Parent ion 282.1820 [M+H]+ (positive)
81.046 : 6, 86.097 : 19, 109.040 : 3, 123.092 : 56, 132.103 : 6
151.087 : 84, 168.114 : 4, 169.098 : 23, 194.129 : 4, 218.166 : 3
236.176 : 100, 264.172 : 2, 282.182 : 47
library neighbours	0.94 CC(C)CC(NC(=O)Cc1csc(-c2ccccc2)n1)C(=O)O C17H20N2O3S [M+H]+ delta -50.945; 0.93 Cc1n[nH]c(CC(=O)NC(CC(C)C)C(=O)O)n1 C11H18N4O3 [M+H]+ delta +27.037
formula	C14H23N3O3
fragments	236.176 C13H22N3O+, 151.087 C8H11N2O+, 132.103 C6H14NO2+, 123.092 C7H11N2+, 86.097 C5H12N+
diagnostic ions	86.097 = leucine/isoleucine immonium
rdbe	5
smiles	CCC(C)C(NC(=O)Cc1ccn(C(C)C)n1)C(=O)O
instrument	Bruker timsTOF Pro 2
collision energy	20 eV
ccs	171.7
